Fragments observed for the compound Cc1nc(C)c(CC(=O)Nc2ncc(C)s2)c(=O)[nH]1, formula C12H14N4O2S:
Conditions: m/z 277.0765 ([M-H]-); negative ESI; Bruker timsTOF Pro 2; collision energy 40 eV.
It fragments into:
95.0594 4
107.0615 3 C6H7N2-
113.0157 10
113.0184 8 C4H5N2S-
113.0214 13
135.0562 100 C7H7N2O-
163.0507 67 C8H7N2O2-
163.0556 15
